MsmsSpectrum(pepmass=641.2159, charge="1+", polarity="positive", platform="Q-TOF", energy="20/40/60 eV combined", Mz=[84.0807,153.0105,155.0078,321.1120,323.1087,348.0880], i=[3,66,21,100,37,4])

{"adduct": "[2M+H]+", "formula": "C15H17ClN4O2", "fragments": "153.0105 C8H6ClO+; 84.0807 C5H10N+", "rdbe": "9", "smiles": "Cc1ccc(C(=O)N2CCCCC2c2nc(=O)[nH][nH]2)c(Cl)c1"}
